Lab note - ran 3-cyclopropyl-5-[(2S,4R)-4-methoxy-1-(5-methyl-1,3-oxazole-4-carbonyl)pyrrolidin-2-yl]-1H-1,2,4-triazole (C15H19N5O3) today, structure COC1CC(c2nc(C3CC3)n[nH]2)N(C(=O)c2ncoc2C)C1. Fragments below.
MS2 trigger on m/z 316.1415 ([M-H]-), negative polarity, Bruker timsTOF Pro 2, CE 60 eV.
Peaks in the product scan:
intense (over 30%):
148.0883 [C8H10N3-]
moderate (5 to 30%):
82.0301 [C4H4NO-]; 91.0297 [C5H3N2-]; 120.0449; 132.0563 [C7H6N3-]; 133.0526 [C6H5N4-]; 134.0753; 147.0789; 156.0549 [C9H6N3-]; 157.0545; 158.0725 [C9H8N3-]; 158.0757; 175.0968 [C9H11N4-]
faint (up to 5%):
117.0447 [C7H5N2-]; 122.0718 [C6H8N3-]; 132.0416; 147.0824; 158.0683; 173.0790; 205.1103 [C10H13N4O-]
CCS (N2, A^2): 173.8
